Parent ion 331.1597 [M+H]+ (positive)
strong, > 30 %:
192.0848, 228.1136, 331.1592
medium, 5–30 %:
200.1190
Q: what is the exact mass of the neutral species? 330.1514. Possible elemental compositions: C17H22N4OS (+3.0 ppm), C9H18F4N8O (-4.7 ppm), C8H21F2N8O2P (+9.4 ppm); 45 CHNOPSFCl formulas within 10 ppm. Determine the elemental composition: C17H22N4OS. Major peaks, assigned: 228.1136 C13H14N3O+; 200.1190 C12H14N3+; 192.0848 C11H14NS+. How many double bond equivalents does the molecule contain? 9. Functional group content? amide; tertiary amine; thioether; benzene ring; pyrazole. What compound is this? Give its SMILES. Cc1cc(NC(=O)C(c2ccccc2)N2CCSCC2)n(C)n1. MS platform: Bruker timsTOF Pro 2. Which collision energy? 20 eV. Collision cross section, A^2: 176.6.
